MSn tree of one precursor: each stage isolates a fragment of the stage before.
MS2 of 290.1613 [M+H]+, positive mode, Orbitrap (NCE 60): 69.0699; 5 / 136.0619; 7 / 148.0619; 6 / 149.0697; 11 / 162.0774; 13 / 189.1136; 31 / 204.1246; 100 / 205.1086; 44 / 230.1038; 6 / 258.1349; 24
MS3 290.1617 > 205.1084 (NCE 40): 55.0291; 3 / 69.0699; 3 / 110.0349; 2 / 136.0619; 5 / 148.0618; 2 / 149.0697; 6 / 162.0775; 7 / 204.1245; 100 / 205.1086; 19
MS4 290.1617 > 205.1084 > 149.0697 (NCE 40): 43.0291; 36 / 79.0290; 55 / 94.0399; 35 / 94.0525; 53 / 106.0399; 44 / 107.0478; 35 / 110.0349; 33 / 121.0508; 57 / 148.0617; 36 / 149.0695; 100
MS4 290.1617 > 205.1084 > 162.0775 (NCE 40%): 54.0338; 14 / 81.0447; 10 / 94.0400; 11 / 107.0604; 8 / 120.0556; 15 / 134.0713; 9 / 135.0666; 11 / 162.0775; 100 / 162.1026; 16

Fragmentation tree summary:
C14H20N5O2+ -(C4H7NO)-> C10H13N4O+ -(CH3N2)-> C9H10N2O+
- Give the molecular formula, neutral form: C14H19N5O2
- Proposed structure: COCCc1nc(-c2cnc(C3CCCC3)nc2N)no1
